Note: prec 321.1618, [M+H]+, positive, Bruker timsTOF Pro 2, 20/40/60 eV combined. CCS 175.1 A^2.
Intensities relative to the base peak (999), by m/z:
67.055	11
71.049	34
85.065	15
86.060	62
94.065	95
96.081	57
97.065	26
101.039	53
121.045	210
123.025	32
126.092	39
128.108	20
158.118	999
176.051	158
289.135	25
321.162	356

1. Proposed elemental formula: C17H21FN2O3
2. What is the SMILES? COCC1CC(OC)CN1Cc1ncc(-c2ccccc2F)o1
